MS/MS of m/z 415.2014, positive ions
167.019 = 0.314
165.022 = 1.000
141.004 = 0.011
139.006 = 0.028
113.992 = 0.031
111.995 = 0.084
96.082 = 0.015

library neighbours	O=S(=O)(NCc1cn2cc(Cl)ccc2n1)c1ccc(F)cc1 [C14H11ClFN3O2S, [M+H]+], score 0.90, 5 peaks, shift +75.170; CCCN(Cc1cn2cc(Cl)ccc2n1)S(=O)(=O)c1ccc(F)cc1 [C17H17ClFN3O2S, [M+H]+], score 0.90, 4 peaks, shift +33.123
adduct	[M+H]+
neutral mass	414.1935
formula	C21H27ClN6O
fragments	165.022 C8H6ClN2+
smiles	C(c1cnc2ccc(Cl)cn12)N1CCCC(n2ncc(N(C)C(C)C)cc2=O)C1
instrument	Bruker timsTOF Pro 2
collision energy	60 eV
ccs	201.9
